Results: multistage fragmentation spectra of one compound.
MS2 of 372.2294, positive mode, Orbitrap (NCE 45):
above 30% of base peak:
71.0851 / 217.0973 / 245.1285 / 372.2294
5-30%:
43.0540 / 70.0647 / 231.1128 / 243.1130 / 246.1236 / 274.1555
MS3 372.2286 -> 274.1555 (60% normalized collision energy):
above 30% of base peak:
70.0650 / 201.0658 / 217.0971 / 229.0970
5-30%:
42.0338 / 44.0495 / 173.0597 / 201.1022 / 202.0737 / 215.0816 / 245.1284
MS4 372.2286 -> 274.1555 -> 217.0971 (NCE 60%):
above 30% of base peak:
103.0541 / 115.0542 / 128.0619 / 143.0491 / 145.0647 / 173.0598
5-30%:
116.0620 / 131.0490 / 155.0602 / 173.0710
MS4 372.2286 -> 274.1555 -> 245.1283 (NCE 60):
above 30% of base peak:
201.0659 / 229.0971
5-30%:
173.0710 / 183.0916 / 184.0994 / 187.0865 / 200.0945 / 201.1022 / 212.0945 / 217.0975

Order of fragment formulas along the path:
C21H30N3O3+ -(C6H10O)-> C15H20N3O2+ -(C3H7N)-> C12H13N2O2+
C21H30N3O3+ -(C6H10O)-> C15H20N3O2+ -(CH3N)-> C14H17N2O2+
Adduct: [M+H]+
Formula: C21H29N3O3
Smiles: CCC(CC)C(=O)N1CCCn2nc(-c3ccc(OC)c(OC)c3)cc2C1
Name: 1-[2-(3,4-DIMETHOXYPHENYL)-4H,5H,6H,7H,8H-PYRAZOLO[1,5-A][1,4]DIAZEPIN-5-YL]-2-ETHYLBUTAN-1-ONE
